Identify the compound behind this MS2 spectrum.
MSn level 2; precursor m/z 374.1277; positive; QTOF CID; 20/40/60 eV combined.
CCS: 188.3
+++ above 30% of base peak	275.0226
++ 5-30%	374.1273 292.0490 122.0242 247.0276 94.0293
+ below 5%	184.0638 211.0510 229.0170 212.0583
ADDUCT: [M+H]+
FORMULA: C19H20ClN3O3
SMILES: O=C(Nc1ccc(Cl)c(C(=O)NC2CCCCC2)c1)c1cc[nH]c(=O)c1
NAME: N-[4-chloro-3-(cyclohexylcarbamoyl)phenyl]-2-oxo-1,2-dihydropyridine-4-carboxamide
